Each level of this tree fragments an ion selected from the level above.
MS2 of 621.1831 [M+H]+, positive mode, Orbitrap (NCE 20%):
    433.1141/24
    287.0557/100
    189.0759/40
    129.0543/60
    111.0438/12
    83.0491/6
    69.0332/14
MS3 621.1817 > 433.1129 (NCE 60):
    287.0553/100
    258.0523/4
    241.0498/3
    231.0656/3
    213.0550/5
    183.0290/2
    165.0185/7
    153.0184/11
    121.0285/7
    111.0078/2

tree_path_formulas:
C29H33O15+ -(C8H12O5)-> C21H21O10+
Formula	C29H32O15
Class	Flavonoid glycosides
Smiles	CC(=O)OC1C(C)OC(Oc2c(-c3ccc(O)cc3)oc3cc(OC4OC(C)C(O)C(O)C4O)cc(O)c3c2=O)C(O)C1O
Reported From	Epimedium sutchuenense, Dryopteris crassirhizoma
